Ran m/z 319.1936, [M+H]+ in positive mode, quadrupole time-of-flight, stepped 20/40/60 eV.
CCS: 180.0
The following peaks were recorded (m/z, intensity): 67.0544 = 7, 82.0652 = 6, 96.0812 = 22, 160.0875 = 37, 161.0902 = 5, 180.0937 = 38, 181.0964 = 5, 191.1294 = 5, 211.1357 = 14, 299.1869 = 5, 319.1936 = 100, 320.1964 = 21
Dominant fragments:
180.0937 C9H11FN3+, 160.0875 C9H10N3+, 96.0812 C6H10N+
Identify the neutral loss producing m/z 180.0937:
C8H13NO
Elemental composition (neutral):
C17H23FN4O
IHD?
8
Substructure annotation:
amide; aniline nitrogen; pyrrolidine; pyrimidine
Name:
2-(cyclopent-2-en-1-yl)-N-{[(2S,4S)-4-fluoro-1-(pyrimidin-4-yl)pyrrolidin-2-yl]methyl}-N-methylacetamide
Structure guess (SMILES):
CN(CC1CC(F)CN1c1ccncn1)C(=O)CC1C=CCC1
